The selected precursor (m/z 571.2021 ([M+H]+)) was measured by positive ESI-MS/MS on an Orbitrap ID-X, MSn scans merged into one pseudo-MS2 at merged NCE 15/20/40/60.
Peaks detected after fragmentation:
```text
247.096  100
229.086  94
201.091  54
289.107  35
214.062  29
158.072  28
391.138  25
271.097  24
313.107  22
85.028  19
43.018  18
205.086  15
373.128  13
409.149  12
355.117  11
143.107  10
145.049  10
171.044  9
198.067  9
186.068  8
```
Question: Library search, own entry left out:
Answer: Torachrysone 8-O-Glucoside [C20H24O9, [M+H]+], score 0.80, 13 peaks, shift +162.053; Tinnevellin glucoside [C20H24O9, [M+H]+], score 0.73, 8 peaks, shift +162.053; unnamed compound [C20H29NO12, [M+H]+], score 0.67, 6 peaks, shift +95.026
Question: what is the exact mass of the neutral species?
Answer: 570.1949
Question: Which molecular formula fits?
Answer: C26H34O14
Question: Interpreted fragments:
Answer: 391.138 C20H23O8+, 289.107 C16H17O5+, 271.097 C16H15O4+, 247.096 C14H15O4+, 229.086 C14H13O3+, 214.062 C13H10O3+, 201.091 C13H13O2+, 158.072 C11H10O+
Question: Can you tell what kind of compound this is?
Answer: Organooxygen compounds
Question: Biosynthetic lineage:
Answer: Polyketides; Naphthalenes; Naphthalenes and derivatives
Question: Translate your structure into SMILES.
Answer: COc1cc(OC2OC(COC3OC(CO)C(O)C(O)C3O)C(O)C(O)C2O)c2c(O)c(C(C)=O)c(C)cc2c1
Question: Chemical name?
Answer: Torachrysone gentiobioside
Question: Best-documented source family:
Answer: Fabaceae
